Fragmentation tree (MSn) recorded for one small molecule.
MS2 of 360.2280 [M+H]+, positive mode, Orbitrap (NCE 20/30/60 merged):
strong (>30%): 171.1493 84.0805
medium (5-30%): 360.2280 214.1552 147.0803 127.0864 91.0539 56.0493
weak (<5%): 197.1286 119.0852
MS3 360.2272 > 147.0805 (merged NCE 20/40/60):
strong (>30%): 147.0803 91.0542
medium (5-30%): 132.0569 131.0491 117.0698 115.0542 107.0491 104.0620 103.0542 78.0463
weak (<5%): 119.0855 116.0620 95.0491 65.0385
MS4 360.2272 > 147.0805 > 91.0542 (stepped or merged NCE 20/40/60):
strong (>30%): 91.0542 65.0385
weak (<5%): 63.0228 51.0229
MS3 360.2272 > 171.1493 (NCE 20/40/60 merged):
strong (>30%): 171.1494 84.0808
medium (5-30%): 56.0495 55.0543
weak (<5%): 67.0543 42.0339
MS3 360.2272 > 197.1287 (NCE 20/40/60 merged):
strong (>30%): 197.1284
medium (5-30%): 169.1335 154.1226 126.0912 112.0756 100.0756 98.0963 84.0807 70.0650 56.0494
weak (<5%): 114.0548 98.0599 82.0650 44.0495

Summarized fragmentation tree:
C20H30N3O3+ -(C10H19N3O2)-> C10H11O+ -(C3H4O)-> C7H7+
C20H30N3O3+ -(C11H11NO2)-> C9H19N2O+
C20H30N3O3+ -(C10H13NO)-> C10H17N2O2+
FORMULA	C20H29N3O3
SMILES	COc1cccc2c1CCC2NC(=O)N1CCCC1CN1CCOCC1
